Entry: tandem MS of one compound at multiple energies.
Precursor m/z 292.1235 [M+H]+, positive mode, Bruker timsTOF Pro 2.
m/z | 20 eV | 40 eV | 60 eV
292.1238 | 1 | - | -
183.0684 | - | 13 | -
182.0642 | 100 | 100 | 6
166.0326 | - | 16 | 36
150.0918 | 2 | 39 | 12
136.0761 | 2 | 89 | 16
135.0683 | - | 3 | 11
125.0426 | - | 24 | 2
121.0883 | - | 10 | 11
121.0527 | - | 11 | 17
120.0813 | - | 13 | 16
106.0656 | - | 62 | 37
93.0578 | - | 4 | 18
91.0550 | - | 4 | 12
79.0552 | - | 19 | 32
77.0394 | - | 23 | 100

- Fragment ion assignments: 182.0642 C9H12NOS+; 166.0326 C8H8NOS+; 150.0918 C9H12NO+; 136.0761 C8H10NO+; 121.0883 C8H11N+; 120.0813 C8H10N+; 106.0656 C7H8N+; 93.0578 C6H7N+
- Formula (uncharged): C13H17N5OS
- Which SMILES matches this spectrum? COc1c(C)cnc(CSc2nnnn2C2CC2)c1C
